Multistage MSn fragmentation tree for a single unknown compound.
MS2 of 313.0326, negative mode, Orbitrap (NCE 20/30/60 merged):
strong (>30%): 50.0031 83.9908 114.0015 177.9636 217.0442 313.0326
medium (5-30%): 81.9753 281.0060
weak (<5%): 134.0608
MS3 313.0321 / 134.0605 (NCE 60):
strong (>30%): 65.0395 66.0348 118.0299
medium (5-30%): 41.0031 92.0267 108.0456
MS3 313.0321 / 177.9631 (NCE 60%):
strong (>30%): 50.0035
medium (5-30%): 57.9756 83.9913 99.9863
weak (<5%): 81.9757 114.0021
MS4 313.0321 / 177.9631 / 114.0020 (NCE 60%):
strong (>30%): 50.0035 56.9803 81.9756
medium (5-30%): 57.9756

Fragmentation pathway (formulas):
C12H13N2O4S2-, minus C4H5NO3S2 gives C8H8NO-
C12H13N2O4S2-, minus C8H9NO gives C4H4NO3S2-, minus O2S gives C4H4NOS-
adduct	[M-H]-
formula	C12H14N2O4S2
smiles	CCN(c1cccc(O)c1)S(=O)(=O)c1csnc1OC
